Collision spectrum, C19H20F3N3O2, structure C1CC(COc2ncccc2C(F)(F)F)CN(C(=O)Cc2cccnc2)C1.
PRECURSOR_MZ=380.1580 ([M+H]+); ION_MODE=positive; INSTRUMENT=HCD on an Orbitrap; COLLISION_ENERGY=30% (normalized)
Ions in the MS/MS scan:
Tall, above 30% of base peak | 217.133 [C13H17N2O+], 120.044 [C7H6NO+], 98.096 [C6H12N+]
Medium, 5-30% | 380.157 [C19H21F3N3O2+]
